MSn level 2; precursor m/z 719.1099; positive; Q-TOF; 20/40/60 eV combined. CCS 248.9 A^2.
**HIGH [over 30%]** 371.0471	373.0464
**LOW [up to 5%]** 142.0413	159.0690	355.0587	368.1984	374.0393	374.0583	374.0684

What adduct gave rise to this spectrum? [2M+Na]+. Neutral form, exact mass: 348.0586. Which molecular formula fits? C15H17BrN4O. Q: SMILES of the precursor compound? c1(Br)cccc(C(=O)NCCc2nncn2C2CC2)c1C.
